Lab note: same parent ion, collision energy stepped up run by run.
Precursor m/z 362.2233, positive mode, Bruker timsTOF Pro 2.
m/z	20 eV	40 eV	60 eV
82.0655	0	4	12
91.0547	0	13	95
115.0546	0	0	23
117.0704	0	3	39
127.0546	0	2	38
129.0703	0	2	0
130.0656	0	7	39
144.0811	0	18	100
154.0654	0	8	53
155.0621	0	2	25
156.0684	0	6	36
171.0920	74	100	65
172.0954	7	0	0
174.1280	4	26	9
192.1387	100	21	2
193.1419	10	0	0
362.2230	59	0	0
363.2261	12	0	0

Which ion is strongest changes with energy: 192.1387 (C12H18NO+) at the low end, 144.0811 (C10H10N+) at the high end.
Adduct: [M+H]+
Formula: C23H27N3O
Smiles: Cc1cccc(-c2[nH]ncc2CN2CCCC(CO)(c3ccccc3)C2)c1
Name: (1-{[5-(3-methylphenyl)-1H-pyrazol-4-yl]methyl}-3-phenylpiperidin-3-yl)methanol
